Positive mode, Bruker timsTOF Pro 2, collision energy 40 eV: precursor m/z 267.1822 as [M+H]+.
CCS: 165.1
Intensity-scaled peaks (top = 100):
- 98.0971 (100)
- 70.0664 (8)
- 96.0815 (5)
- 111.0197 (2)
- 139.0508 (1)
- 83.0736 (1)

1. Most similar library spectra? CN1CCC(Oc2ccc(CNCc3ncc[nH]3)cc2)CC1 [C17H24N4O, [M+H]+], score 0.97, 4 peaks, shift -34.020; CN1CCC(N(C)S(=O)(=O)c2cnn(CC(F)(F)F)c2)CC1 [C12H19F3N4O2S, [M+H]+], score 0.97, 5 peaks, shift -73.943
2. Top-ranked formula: C13H22N4O2
3. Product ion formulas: 98.0971 C6H12N+; 96.0815 C6H10N+; 70.0664 C4H8N+
4. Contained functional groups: amide, tertiary amine, piperidine, pyrazole
5. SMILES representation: CCOc1cc(C(=O)N(C)C2CCCN(C)C2)n[nH]1
